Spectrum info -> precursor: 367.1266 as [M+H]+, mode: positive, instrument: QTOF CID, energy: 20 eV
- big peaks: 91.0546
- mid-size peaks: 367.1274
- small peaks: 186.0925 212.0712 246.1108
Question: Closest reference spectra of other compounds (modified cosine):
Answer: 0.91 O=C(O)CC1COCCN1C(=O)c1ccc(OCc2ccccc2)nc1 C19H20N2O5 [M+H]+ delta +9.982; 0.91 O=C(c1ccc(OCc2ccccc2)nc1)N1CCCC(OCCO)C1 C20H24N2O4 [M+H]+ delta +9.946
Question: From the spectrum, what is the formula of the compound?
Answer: C18H17F3N2O3
Question: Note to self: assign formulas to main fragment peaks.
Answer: 91.0546 C7H7+
Question: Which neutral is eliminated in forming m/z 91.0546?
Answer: C11H11F3N2O3
Question: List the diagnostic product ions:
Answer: 91.0546 = benzyl/tropylium
Question: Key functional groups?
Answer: amide, alcohol, benzene ring, pyridine, pyrrolidine, trifluoromethyl
Question: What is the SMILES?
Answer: O=C(c1ccc(OCc2ccccc2)nc1)N1CCC(O)(C(F)(F)F)C1
